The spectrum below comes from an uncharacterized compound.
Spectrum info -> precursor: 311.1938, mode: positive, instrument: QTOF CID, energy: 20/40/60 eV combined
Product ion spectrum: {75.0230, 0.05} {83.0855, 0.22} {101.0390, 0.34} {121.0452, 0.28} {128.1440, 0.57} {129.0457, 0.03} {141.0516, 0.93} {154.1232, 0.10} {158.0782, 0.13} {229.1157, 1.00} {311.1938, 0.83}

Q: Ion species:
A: [M+H]+
Q: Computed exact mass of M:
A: 310.1857
Q: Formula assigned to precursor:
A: C17H25F2N2O+
Q: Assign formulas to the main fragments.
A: 229.1157 C11H15F2N2O+; 141.0516 C8H7F2+; 128.1440 C8H18N+; 121.0452 C8H6F+; 101.0390 C8H5+
Q: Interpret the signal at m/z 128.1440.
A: C8H18N+
Q: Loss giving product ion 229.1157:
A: C6H10
Q: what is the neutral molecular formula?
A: C17H24F2N2O
Q: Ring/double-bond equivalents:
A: 6
Q: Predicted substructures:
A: urea; benzene ring; aryl fluoride
Q: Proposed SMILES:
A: CCN(C(=O)NCCc1c(F)cccc1F)C1CCCCC1
